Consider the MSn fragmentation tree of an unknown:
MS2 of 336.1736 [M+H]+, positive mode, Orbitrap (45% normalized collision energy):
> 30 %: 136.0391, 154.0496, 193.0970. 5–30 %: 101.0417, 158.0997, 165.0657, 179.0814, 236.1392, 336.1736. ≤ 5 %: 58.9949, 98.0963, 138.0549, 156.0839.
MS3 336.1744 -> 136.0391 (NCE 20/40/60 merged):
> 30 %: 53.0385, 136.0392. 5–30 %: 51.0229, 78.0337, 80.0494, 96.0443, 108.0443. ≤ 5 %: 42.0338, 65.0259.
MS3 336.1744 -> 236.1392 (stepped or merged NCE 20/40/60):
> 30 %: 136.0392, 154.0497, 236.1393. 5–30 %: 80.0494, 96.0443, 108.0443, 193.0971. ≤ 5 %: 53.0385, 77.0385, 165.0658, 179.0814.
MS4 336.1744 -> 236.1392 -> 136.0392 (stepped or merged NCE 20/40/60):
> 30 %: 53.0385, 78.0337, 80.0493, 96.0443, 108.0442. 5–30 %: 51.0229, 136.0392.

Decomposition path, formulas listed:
C17H26N3O2S+ -(C10H20N2S)-> C7H6NO2+
C17H26N3O2S+ -(C5H8S)-> C12H18N3O2+ -(C5H12N2)-> C7H6NO2+
1. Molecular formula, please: C17H25N3O2S
2. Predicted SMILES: O=c1c(C(=O)N2CCCN(C3CCSCC3)CC2)cccn1C
